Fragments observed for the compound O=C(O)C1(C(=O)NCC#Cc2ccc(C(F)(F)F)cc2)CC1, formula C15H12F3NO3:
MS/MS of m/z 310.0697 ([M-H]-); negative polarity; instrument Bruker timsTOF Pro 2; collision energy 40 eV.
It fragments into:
strong (>30%): 159.043 185.023
medium (5-30%): 65.999 226.049 [C11H7F3NO-] 165.016 250.049 [C13H7F3NO-]
weak (<5%): 80.051 [C5H6N-]
CCS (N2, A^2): 172.6
